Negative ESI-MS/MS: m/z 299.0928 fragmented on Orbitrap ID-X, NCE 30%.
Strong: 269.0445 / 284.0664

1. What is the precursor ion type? [M-H]-
2. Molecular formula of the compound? C17H16O5
3. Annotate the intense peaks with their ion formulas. 269.0445 C15H9O5-
4. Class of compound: Phenylpropanoids and polyketides > Linear 1,3-diarylpropanoids > Cinnamylphenols
5. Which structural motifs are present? ketone, phenol, methoxy, benzene ring
6. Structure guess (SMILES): c1(OC)c(O)c(O)cc(OC)c1C(=O)C=Cc1ccccc1
